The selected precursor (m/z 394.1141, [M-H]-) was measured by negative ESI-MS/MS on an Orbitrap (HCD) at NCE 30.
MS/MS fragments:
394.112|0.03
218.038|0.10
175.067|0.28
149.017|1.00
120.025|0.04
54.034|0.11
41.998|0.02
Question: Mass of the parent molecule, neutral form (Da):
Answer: 395.1216
Question: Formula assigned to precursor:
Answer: C20H17FN5OS-
Question: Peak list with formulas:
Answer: 218.038 C10H8N3OS-, 54.034 C3H4N-
Question: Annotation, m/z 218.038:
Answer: C10H8N3OS-
Question: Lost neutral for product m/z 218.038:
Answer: C10H9FN2
Question: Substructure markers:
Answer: 41.998 = cyanate
Question: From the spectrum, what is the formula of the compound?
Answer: C20H18FN5OS
Question: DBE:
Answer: 14
Question: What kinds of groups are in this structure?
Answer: amide, benzene ring, thiophene, pyrazole, aryl fluoride
Question: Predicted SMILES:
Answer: Cn1nc(-c2ccc(F)cc2)cc1C(=O)NCCn1ccc(-c2ccsc2)n1
